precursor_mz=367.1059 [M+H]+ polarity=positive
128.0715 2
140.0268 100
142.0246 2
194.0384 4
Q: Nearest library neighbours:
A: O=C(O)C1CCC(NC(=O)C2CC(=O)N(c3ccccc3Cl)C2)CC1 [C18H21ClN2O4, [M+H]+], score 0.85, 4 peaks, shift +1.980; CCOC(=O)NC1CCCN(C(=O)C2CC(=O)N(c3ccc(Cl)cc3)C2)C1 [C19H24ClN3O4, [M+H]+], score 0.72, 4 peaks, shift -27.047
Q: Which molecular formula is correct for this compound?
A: C17H19ClN2O5
Q: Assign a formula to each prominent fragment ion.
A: 194.0384 C10H9ClNO+, 140.0268 C7H7ClN+
Q: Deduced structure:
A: O=C(O)CC1CN(C(=O)C2CC(=O)N(c3ccccc3Cl)C2)CCO1
Q: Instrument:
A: Bruker timsTOF Pro 2
Q: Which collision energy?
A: 40 eV
Q: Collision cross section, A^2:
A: 181.2
